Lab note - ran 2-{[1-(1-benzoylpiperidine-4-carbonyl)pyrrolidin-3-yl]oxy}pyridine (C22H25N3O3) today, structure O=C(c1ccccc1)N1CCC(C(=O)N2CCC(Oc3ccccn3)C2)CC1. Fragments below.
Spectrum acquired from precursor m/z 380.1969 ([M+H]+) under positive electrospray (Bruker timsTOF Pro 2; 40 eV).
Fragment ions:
[105.034]=999 = C7H5O+
[188.108]=268 = C12H14NO+
[96.045]=93 = C5H6NO+
[77.040]=86 = C6H5+
[216.103]=65 = C13H14NO2+
[148.076]=46 = C9H10NO+
[165.103]=40 = C9H13N2O+
[285.161]=31 = C17H21N2O2+
[70.066]=22 = C4H8N+
CCS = 182.5
